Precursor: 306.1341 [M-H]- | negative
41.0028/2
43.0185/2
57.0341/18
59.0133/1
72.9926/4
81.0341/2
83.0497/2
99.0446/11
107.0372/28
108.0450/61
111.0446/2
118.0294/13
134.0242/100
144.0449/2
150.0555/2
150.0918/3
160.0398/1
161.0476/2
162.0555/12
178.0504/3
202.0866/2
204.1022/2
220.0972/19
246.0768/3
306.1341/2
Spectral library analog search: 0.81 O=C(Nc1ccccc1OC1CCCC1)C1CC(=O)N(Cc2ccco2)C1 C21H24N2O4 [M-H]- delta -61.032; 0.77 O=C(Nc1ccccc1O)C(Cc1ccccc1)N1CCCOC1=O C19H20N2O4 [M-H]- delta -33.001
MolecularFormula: C16H21NO5
Compound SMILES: CCCOc1ccccc1NC(=O)C1CC(C)C(C(=O)O)O1
Instrument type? Orbitrap ID-X
Collision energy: NCE 45%
